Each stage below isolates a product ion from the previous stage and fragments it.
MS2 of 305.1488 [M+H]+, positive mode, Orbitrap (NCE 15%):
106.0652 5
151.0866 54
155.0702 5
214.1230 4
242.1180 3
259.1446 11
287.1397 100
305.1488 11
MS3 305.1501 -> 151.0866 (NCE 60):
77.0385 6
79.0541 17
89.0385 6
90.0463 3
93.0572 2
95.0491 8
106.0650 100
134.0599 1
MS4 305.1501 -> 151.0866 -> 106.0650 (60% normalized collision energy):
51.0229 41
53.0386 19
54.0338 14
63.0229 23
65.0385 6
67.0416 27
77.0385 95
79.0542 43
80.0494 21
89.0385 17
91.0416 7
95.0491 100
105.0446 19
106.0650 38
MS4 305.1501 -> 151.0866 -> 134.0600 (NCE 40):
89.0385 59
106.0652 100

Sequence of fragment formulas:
C16H21N2O4+ -(C8H10O3)-> C8H11N2O+ -(CH3NO)-> C7H8N+
C16H21N2O4+ -(C8H10O3)-> C8H11N2O+ -(H3N)-> C8H8NO+
Formula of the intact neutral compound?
C16H20N2O4
Propose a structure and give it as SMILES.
C1(C(=O)O)CCCC(C(=O)Nc2ccc(CC(N)=O)cc2)C1
